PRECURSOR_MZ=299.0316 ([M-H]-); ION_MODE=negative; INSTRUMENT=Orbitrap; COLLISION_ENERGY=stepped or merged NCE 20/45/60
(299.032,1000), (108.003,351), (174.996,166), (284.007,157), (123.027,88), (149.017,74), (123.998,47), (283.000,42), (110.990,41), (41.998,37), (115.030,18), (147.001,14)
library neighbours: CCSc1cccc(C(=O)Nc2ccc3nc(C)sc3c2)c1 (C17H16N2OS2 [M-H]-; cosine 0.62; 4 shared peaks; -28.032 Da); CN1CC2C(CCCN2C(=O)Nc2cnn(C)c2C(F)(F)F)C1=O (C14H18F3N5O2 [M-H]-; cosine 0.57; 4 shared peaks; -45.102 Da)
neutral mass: 300.0391
formula: C15H12N2OS2
fragments: 284.007 C14H8N2OS2-, 174.996 C8H3N2OS-, 108.003 C6H4S-
smiles: CSc1cccc(C(=O)Nc2ccc3scnc3c2)c1
